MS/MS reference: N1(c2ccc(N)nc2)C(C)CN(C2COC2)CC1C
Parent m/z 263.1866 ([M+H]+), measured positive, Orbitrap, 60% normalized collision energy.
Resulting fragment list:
MAJOR:
96.0803 [C6H10N+] 98.0960 [C6H12N+] 126.0909 [C7H12NO+] 136.0866 [C7H10N3+] 218.1525 [C12H18N4+]
MODERATE:
42.0336 [C2H4N+] 68.0491 [C4H6N+] 84.0803 [C5H10N+] 94.0647 [C6H8N+] 95.0599 [C5H7N2+] 108.0551 [C5H6N3+] 109.0756 [C6H9N2+] 134.0709 [C7H8N3+] 137.1069 [C8H13N2+] 150.1021 [C8H12N3+] 203.1289 [C11H15N4+]
